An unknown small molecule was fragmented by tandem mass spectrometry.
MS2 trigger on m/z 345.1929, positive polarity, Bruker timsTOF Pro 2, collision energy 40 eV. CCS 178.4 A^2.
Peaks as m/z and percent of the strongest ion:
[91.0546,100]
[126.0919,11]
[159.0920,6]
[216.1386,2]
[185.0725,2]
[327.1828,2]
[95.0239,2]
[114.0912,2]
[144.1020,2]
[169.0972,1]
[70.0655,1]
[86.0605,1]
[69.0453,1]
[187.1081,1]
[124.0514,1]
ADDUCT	[M+H]+
FORMULA	C18H24N4O3
SMILES	CC1COCC(CO)(CNC(=O)c2ncc[nH]2)N1Cc1ccccc1
